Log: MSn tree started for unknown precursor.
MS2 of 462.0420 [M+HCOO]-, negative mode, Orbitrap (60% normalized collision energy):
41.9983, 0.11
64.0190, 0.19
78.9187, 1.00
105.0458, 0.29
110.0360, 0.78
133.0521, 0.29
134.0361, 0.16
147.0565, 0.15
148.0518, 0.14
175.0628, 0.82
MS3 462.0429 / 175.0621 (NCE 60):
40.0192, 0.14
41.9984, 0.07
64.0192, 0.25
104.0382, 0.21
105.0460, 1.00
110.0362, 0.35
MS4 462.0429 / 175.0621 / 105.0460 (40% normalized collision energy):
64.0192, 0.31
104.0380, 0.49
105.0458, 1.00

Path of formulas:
C18H17BrN5O5-, minus C10H10BrNO4 gives C8H7N4O-
{"formula": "C17H16BrN5O3", "smiles": "n1cc(C(=O)NCC(O)c2cccc(Br)c2)c(C)n1-c1ccc(=O)[nH]n1"}
